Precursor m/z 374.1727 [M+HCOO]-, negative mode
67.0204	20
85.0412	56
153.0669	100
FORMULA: C18H23N3O3
FRAGMENTS: 153.0669 C7H9N2O2-, 85.0412 C3H5N2O-, 67.0204 C4H3O-
SMILES: C(CC(C)NC(=O)NCCNC(=O)c1ccco1)c1ccccc1
NAME: N-(2-{[(4-phenylbutan-2-yl)carbamoyl]amino}ethyl)furan-2-carboxamide
INSTRUMENT: Bruker timsTOF Pro 2
COLLISION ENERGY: 40 eV
CCS: 194.5
